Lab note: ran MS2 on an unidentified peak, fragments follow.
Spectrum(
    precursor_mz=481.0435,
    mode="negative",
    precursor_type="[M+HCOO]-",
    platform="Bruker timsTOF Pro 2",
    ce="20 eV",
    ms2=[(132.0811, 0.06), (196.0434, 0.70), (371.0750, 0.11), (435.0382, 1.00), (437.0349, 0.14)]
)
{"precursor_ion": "C20H22BrN2O5S-", "fragments": "435.0382 C19H20BrN2O3S-, 371.0750 C19H20BrN2O-, 196.0434 C9H10NO2S-, 132.0811 C9H10N-", "formula": "C19H21BrN2O3S", "groups": "urea, benzene ring, aryl bromide", "name": "N-[1-(2-bromophenyl)propan-2-yl]-1,1-dioxo-2,3,4,5-tetrahydro-1lambda6,4-benzothiazepine-4-carboxamide", "smiles": "CC(Cc1ccccc1Br)NC(=O)N1CCS(=O)(=O)c2ccccc2C1"}
